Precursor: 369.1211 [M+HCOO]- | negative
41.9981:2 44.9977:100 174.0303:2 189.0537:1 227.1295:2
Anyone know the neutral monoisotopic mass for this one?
324.1222
Which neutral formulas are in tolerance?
C16H24Cl2F2 (+1.8 ppm), C17H16N4O3 (+2.0 ppm), C14H23ClF2N2S (-3.0 ppm); 24 CHNOPSFCl formulas within 5 ppm
Which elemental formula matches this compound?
C17H16N4O3
Elemental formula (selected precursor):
C18H17N4O5-
Instrument:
Orbitrap ID-X
CE:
60% (normalized)
